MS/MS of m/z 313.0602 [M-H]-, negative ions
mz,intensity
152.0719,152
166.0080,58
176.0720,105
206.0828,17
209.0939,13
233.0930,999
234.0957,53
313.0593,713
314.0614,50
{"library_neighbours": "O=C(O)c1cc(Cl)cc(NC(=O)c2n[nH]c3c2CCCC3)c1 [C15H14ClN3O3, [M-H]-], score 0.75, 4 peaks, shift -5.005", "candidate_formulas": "C13H15ClN2O5 (+1.7 ppm), C12H15N2O6P (+2.2 ppm), C13H15ClF4O2 (-7.0 ppm), C12H12F2N4O2S (+8.2 ppm); 70 CHNOPSFCl formulas within 10 ppm", "formula": "C13H15ClN2O5", "precursor_ion": "C13H14ClN2O5-", "fragments": "233.0930 C12H13N2O3-; 176.0720 C10H10NO2-; 166.0080 C8H5ClNO-; 152.0719 C8H10NO2-", "smiles": "N1(C(=O)c2ccc(Cl)o2)CC(C(=O)NC)CCC1C(=O)O", "instrument": "Bruker timsTOF Pro 2", "collision_energy": "20 eV", "ccs": "170.5"}
